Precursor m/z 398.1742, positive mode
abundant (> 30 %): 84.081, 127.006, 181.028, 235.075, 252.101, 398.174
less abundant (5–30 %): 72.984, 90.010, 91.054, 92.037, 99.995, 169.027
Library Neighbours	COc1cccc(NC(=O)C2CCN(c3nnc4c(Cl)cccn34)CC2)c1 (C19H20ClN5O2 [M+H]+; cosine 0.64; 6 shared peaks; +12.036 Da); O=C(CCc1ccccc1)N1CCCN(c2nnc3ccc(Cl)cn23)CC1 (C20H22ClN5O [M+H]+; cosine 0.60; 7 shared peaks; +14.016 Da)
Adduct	[M+H]+
Neutral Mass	397.1669
Formula	C21H24ClN5O
Precursor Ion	C21H25ClN5O+
Diagnostic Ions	91.054 = benzyl/tropylium, 84.081 = tetrahydropyridinium (piperidine type)
Smiles	O=C(CCCc1ccccc1)NC1CCN(c2nnc3ccc(Cl)cn23)CC1
Name	N-(1-{6-CHLORO-[1,2,4]TRIAZOLO[4,3-A]PYRIDIN-3-YL}PIPERIDIN-4-YL)-4-PHENYLBUTANAMIDE
Instrument	Orbitrap ID-X, MSn scans merged into one pseudo-MS2
Collision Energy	merged NCE 20/40/45/60
